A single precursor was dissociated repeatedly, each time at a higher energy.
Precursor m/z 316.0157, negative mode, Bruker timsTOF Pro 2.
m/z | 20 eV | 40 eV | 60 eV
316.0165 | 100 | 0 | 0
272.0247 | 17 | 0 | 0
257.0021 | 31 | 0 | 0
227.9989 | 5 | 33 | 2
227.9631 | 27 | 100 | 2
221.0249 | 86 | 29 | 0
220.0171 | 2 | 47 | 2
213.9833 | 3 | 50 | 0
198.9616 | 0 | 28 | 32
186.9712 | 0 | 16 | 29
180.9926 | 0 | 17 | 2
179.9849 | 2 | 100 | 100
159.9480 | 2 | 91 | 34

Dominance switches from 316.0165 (C13H12Cl2NO4-) to 179.9849 (C8H3ClNO2-) across the collision energy range.
How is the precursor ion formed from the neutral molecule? [M-H]-
Molecular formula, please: C13H13Cl2NO4
2D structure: COc1c(Cl)cc(C(=O)N(CC(=O)O)C2CC2)cc1Cl
